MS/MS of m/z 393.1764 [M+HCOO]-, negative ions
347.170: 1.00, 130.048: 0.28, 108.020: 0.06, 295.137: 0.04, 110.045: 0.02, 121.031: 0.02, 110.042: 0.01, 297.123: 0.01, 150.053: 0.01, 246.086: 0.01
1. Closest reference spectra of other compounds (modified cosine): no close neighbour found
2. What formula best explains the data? C15H23F3N4O2
3. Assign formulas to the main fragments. 347.170 C15H22F3N4O2-; 295.137 C14H17F2N4O-; 108.020 C4H2N3O-
4. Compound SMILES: C(=O)(Nc1cnn(C(C)(C)C)c1)N1CCC(OC)(C(F)(F)F)CC1
5. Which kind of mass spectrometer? Bruker timsTOF Pro 2
6. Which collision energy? 20/40/60 eV combined
7. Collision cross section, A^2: 195.8
